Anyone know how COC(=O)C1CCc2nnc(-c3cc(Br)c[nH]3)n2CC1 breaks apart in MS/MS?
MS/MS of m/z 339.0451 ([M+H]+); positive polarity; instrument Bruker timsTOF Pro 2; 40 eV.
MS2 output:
- INTENSE (above 30% of base peak): 173.0826, 174.0898, 185.0823, 200.1057, 201.1131, 259.1192, 279.0245, 339.0455
